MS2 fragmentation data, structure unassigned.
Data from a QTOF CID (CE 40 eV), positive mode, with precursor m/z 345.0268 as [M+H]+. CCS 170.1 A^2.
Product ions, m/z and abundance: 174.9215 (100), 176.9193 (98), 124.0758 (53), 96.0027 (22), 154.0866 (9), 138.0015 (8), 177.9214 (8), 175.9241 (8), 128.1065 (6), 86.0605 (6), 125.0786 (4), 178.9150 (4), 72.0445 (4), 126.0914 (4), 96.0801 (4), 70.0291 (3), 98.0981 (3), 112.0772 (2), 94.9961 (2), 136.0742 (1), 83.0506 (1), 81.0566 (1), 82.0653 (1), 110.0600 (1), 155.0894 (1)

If [M+H]+ is correct, the neutral compound is 345.0268 - 1.0073 = 344.0195 Da.
The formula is C13H17BrN2O2S (+0.3 ppm, RDBE 6).
Breaking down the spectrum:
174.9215 C5H4BrS+, loss of C8H14N2O2
154.0866 C8H12NO2+, loss of C5H6BrNS
138.0015 C6H4NOS+, loss of C7H14BrNO
128.1065 C7H14NO+, loss of C6H4BrNOS
126.0914 C7H12NO+, loss of C6H6BrNOS
124.0758 C7H10NO+, loss of C6H8BrNOS
96.0027 C5H4S+, loss of C8H14BrN2O2
86.0605 C4H8NO+, loss of C9H10BrNOS
72.0445 C3H6NO+, loss of C10H12BrNOS
Assign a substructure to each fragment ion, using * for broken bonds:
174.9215 *Cc1ccc(Br)s1
154.0866 *C(=O)N1CCOCC1C1CC1
138.0015 *C(=O)NCc1ccc(*)s1
128.1065 *N1CCOCC1C1CC1
Formula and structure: C13H17BrN2O2S; C1CN(C(=O)NCc2ccc(Br)s2)C(C2CC2)CO1
